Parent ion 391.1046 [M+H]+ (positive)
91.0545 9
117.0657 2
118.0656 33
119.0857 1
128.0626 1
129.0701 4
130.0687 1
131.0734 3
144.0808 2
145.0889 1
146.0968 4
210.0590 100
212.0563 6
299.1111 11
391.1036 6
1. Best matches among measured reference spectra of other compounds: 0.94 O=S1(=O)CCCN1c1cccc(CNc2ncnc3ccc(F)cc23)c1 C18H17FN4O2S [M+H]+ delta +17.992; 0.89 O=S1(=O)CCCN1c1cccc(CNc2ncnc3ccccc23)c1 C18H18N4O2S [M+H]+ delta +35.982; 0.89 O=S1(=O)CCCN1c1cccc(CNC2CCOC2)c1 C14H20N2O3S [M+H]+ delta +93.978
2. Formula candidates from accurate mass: C12H22Cl2F2N6S (+0.4 ppm), C10H21ClFN6O5P (-2.7 ppm), C18H16F2N4O2S (+2.9 ppm), C9H19F5N4O5S (-5.9 ppm), C11H19F5O9 (+6.2 ppm); 180 CHNOPSFCl formulas within 10 ppm
3. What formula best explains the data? C18H16F2N4O2S
4. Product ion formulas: 299.1111 C16H13F2N4+; 210.0590 C10H12NO2S+; 129.0701 C10H9+; 118.0656 C8H8N+; 91.0545 C7H7+
5. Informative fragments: 91.0545 = benzyl/tropylium
6. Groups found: aniline nitrogen; sulfonamide; benzene ring; pyrimidine; aryl fluoride
7. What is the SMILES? O=S1(=O)CCCN1c1cccc(CNc2ncnc3cc(F)c(F)cc23)c1
8. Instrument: Bruker timsTOF Pro 2
9. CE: 40 eV
10. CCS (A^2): 181.2
